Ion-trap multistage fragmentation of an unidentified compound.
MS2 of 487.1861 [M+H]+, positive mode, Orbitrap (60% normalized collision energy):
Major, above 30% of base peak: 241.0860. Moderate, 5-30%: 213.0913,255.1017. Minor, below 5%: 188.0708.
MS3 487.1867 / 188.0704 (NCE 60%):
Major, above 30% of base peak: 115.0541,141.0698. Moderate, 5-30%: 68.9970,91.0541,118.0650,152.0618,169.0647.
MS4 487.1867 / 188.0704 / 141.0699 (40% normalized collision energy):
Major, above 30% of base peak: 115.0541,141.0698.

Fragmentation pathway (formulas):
C28H27N2O6+, minus C17H17NO4 gives C11H10NO2+, minus HNO2 gives C11H9+
formula	C28H26N2O6
class	Phenylpropanoids and polyketides > Coumarins and derivatives
name	EiM07-28450
smiles	Cc1oc2cc3oc(=O)c(CCC(=O)NC(Cc4c[nH]c5ccccc45)C(=O)O)c(C)c3cc2c1C
